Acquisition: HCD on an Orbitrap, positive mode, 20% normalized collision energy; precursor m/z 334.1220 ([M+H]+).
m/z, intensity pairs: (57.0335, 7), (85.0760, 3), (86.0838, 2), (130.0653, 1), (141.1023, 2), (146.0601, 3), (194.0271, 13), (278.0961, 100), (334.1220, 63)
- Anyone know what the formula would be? C16H19N3O3S
- Give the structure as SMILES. CCC(=O)N1CCN(S(=O)(=O)c2cccc3cnccc23)CC1
